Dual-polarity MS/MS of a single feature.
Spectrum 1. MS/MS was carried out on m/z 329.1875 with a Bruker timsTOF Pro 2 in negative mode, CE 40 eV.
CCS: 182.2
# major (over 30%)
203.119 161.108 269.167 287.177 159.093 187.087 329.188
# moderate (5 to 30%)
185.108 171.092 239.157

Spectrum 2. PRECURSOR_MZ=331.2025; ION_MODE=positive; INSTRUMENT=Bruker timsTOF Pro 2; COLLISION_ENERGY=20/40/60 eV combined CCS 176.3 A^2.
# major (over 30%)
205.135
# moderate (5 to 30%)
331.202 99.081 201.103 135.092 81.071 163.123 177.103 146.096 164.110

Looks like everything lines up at 330.1948 from 329.1875 as [M-H]-, 330.1952 from 331.2025 as [M+H]+ neutral.
formula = C19H26N2O3
fragments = from the [M-H]- precursor, 287.177 C17H23N2O2-; 269.167 C17H21N2O-; 203.119 C12H15N2O-; 161.108 C10H13N2-; 159.093 C10H11N2-
smiles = CC(=O)Nc1ccc(C)c2c1CCCN2C(=O)C1CC(C)CCO1
name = N-{8-methyl-1-[(2S,4S)-4-methyloxane-2-carbonyl]-1,2,3,4-tetrahydroquinolin-5-yl}acetamide
